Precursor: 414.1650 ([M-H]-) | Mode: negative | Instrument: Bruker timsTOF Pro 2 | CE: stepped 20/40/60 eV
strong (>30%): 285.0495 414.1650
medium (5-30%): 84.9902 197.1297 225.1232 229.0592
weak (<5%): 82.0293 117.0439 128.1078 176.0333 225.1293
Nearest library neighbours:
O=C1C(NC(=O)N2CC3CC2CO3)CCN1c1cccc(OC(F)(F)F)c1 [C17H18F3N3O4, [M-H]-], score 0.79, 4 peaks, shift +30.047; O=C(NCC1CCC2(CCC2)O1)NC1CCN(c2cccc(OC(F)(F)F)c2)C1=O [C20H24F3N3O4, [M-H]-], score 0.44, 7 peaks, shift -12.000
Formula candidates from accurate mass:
C19H24F3N3O4 (+0.9 ppm), C17H29N5O3S2 (+2.6 ppm), C16H32Cl2FN5S (-4.0 ppm), C10H23F6N9S (+5.2 ppm), C17H26FN5O4S (+8.0 ppm); 119 CHNOPSFCl formulas within 10 ppm
What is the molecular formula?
C19H24F3N3O4
What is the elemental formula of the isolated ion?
C19H23F3N3O4-
Major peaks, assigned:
285.0495 C12H8F3N2O3-; 229.0592 C10H8F3N2O-; 197.1297 C10H17N2O2-
Output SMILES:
CCC1CN(C(=O)NC2CCN(c3cccc(OC(F)(F)F)c3)C2=O)CC(C)O1
